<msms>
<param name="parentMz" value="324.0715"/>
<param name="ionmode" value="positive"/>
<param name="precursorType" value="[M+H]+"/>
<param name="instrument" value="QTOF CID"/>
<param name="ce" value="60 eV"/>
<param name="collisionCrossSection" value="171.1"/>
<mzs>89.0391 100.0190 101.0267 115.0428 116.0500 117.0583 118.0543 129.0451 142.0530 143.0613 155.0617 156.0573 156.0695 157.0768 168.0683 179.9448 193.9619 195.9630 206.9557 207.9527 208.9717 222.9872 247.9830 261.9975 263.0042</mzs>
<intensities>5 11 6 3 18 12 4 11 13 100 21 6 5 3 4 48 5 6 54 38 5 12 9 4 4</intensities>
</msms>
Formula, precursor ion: C14H19BrN3O+
Which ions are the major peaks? 222.9872 C9H8BrN2+, 206.9557 C8H4BrN2+, 179.9448 C7H3BrN+, 155.0617 C10H7N2+, 143.0613 C9H7N2+, 142.0530 C9H6N2+, 129.0451 C8H5N2+, 100.0190 C7H2N+
Suggest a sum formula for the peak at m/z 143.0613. C9H7N2+
Top-ranked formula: C14H18BrN3O
Anyone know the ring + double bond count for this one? 7
Propose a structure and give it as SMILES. CC(O)CN1CCN(c2ccc(C#N)cc2Br)CC1
